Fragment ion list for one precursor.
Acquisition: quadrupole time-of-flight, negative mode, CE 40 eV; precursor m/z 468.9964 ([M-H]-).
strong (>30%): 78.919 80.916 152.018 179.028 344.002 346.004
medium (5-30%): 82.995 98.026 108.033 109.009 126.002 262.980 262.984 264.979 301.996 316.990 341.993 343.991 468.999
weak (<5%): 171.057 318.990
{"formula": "C20H15BrN4O3S", "smiles": "O(c1cccc(Br)c1)c1ccc(NC(=O)CCc2nnc(-c3ccsc3)o2)cn1"}
